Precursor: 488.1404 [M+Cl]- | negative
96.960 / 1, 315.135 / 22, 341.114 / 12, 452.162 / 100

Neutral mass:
453.1713
Which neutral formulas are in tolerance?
C25H20FN7O (-0.7 ppm), C22H29FNO6P (-1.4 ppm), C17H34Cl2FNO7 (+3.0 ppm); 109 CHNOPSFCl formulas within 5 ppm
What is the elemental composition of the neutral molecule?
C25H20FN7O
What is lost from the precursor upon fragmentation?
ClH (hydrogen chloride) to 452.162
Elucidated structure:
Cn1cc(-c2ccc3c(Nc4cccc(NC(=O)Nc5cccc(F)c5)c4)ncnc3c2)cn1
What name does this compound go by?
SP-96
Instrument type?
Orbitrap ID-X
Collision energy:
20% (normalized)
